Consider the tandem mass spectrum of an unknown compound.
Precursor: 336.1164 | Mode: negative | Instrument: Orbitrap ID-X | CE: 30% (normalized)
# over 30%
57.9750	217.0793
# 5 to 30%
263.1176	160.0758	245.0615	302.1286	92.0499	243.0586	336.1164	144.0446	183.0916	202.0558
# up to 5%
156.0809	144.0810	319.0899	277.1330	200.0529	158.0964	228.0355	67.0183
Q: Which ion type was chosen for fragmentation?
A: [M-H]-
Q: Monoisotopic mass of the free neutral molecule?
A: 337.1249
Q: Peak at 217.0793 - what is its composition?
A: C12H13N2S-
Q: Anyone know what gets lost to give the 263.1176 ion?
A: C2H3NS
Q: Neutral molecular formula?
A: C19H19N3OS
Q: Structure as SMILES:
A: CC1=C(C(=O)Nc2ccccc2)C(c2ccccc2)NC(=S)N1C
Q: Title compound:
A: 1,6-dimethyl-N,4-diphenyl-2-thioxo-1,2,3,4-tetrahydropyrimidine-5-carboxamide
